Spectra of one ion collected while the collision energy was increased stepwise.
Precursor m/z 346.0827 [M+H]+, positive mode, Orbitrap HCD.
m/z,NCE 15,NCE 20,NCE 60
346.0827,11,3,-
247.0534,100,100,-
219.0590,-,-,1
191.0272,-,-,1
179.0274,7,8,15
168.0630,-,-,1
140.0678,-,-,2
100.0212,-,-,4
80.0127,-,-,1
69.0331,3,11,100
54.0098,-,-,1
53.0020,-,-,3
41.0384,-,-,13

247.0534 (C12H11N2O2S+) rules the low-energy spectrum, and 69.0331 (C4H5O+) rules the high-energy one.
Fragment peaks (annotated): 247.0534 C12H11N2O2S+, 179.0274 C8H7N2OS+, 69.0331 C4H5O+, 41.0384 C3H5+
What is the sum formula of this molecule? C14H14F3N3O2S
Structure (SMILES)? CC(Cn1nc(-c2cccs2)ccc1=O)C(=O)NCC(F)(F)F
